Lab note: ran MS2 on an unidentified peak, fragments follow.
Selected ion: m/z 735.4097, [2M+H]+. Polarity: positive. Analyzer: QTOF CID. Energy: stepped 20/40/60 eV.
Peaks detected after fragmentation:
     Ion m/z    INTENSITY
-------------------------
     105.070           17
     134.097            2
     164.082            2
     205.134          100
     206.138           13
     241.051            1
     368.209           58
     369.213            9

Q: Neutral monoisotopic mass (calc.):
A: 367.2008
Q: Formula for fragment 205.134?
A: C12H17N2O+
Q: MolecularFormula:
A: C20H25N5O2
Q: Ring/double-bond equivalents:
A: 11
Q: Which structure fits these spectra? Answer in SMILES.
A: Cc1ccc(CN2CCC(NC(=O)NC3CCc4[nH]ncc4C3)C2=O)cc1
